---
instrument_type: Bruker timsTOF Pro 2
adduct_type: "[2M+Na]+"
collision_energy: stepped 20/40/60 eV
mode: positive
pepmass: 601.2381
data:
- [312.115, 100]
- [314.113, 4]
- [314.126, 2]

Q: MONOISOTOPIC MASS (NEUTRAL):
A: 289.1249
Q: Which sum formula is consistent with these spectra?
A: C15H19N3OS
Q: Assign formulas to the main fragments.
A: 312.115 C15H19N3NaOS+
